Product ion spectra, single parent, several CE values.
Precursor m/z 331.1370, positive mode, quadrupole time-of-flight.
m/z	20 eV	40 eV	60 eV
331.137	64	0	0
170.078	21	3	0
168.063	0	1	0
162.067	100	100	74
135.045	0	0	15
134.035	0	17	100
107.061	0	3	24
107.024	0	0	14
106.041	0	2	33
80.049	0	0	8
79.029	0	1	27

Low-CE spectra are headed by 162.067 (C8H8N3O+); high-CE spectra are headed by 134.035 (C6H4N3O+).
Precursor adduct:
[M+H]+
Identify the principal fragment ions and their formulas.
170.078 C9H10F2N+, 162.067 C8H8N3O+, 134.035 C6H4N3O+, 107.061 C6H7N2+, 107.024 C5H3N2O+, 106.041 C5H4N3+, 79.029 C4H3N2+
Elemental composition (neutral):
C17H16F2N4O
Name:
N-(2-cyclopropylpyrimidin-5-yl)-5,8-difluoro-1,2,3,4-tetrahydroisoquinoline-2-carboxamide
Please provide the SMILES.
O=C(Nc1cnc(C2CC2)nc1)N1CCc2c(F)ccc(F)c2C1
